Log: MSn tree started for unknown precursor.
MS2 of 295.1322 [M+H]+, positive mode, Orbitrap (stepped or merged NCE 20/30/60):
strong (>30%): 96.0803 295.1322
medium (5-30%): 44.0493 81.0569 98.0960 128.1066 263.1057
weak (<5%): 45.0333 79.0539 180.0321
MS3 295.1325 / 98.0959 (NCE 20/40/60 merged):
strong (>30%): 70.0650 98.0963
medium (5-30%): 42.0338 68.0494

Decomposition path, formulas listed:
C14H20ClN4O+, minus C8H8ClN3O gives C6H12N+
{"formula": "C14H19ClN4O", "smiles": "C1(CNc2nc(C)c(C#N)cc2Cl)(COC)CCCN1"}
